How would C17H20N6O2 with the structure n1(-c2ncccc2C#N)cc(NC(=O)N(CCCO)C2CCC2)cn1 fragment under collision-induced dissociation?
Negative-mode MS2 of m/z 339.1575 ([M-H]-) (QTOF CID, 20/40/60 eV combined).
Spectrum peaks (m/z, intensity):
m/z 108.020 intensité 4
m/z 155.037 intensité 4
m/z 156.044 intensité 10
m/z 157.052 intensité 9
m/z 167.036 intensité 2
m/z 183.032 intensité 42
m/z 184.063 intensité 13
m/z 210.043 intensité 34
m/z 312.147 intensité 10
m/z 339.158 intensité 100
Collision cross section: 189.1
